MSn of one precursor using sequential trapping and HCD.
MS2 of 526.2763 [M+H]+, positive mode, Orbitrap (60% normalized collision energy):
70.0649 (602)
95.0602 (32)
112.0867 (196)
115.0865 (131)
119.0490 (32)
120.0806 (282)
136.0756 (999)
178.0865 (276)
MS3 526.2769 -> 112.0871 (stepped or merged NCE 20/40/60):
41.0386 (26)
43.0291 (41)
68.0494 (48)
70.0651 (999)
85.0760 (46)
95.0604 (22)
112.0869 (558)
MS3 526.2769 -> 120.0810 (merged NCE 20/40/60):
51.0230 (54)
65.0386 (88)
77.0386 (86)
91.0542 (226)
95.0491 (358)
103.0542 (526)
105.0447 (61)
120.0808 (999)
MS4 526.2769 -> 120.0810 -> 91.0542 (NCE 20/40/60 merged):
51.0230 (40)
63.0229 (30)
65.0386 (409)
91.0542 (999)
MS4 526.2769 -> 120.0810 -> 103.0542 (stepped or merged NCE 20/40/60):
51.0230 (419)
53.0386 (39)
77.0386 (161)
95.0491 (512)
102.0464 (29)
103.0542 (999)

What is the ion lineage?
C26H36N7O5+ -(C21H26N4O5)-> C5H10N3+
C26H36N7O5+ -(C18H26N6O5)-> C8H10N+ -(CH3N)-> C7H7+
C26H36N7O5+ -(C18H26N6O5)-> C8H10N+ -(H3N)-> C8H7+
- Empirical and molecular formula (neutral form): C26H35N7O5
- Best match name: DTP3
- Identify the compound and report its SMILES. CC(=O)NC(Cc1ccc(O)cc1)C(=O)NC(CCCN=C(N)N)C(=O)NC(Cc1ccccc1)C(N)=O
